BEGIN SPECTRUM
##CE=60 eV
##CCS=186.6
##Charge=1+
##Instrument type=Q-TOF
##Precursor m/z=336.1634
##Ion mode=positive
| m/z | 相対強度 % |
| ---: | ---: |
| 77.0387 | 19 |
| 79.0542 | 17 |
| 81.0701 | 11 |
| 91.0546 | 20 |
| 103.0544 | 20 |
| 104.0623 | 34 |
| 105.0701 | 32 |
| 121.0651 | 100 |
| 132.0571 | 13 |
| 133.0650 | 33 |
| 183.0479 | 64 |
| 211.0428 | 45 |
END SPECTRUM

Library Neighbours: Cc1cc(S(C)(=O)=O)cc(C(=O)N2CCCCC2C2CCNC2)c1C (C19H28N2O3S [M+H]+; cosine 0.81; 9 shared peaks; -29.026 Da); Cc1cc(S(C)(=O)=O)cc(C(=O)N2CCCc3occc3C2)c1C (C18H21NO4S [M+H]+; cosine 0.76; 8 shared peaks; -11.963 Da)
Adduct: [M+H]+
Neutral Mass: 335.1555
Formula: C18H25NO3S
Fragments: 211.0428 C10H11O3S+, 183.0479 C9H11O2S+, 133.0650 C9H9O+, 121.0651 C8H9O+, 104.0623 C8H8+
Diagnostic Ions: 77.0387 = phenyl
Rdbe: 7
Smiles: C1CCC12CCN(C(=O)c1cc(S(C)(=O)=O)cc(C)c1C)CC2
